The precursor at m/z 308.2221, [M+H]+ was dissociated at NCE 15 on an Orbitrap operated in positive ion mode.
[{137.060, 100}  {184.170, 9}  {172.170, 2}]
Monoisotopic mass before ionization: 307.2147. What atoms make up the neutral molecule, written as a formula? C18H29NO3. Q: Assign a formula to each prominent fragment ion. 184.170 C11H22NO+; 137.060 C8H9O2+. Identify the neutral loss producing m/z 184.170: C7H8O2. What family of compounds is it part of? Benzenoids > Phenols > Methoxyphenols. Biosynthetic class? Alkaloids; Pseudoalkaloids. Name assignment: Dihydrocapsaicin. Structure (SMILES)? COc1cc(CNC(=O)CCCCCCC(C)C)ccc1O. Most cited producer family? Solanaceae.
